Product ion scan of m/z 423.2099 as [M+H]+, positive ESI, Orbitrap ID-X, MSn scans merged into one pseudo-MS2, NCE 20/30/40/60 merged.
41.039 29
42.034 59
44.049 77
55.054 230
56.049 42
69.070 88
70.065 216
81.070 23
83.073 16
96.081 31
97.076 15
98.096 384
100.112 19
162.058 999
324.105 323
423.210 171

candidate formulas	C17H34N4O4S2 (+1.1 ppm), C19H33Cl2FN4O (+2.6 ppm), C20H33F3N2S2 (-2.6 ppm), C23H35O3PS (-4.3 ppm); 61 CHNOPSFCl formulas within 5 ppm
formula	C17H34N4O4S2
fragments	324.105 C11H22N3O4S2+, 162.058 C6H12NO2S+, 98.096 C6H12N+, 70.065 C4H8N+, 55.054 C4H7+
smiles	O=S(=O)(N1CCCCCC1)N1CCCN(S(=O)(=O)N2CCCCCC2)CC1
